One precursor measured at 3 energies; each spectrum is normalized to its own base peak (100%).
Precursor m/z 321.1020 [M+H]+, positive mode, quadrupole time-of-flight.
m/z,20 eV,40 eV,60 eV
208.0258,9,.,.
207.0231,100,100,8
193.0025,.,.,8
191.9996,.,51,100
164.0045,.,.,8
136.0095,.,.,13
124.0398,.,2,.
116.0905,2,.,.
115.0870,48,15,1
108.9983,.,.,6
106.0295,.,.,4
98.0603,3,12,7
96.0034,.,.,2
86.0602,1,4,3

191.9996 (C8H4N2O2S+) becomes the base peak at high energy, while 207.0231 (C9H7N2O2S+) holds that role at low energy.
- Major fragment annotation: 207.0231 C9H7N2O2S+; 191.9996 C8H4N2O2S+; 136.0095 C6H4N2S+; 115.0870 C5H11N2O+; 98.0603 C5H8NO+
- Predicted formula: C14H16N4O3S
- Give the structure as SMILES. COc1cccc2sc(NC(=O)N3CCC(C(N)=O)C3)nc12
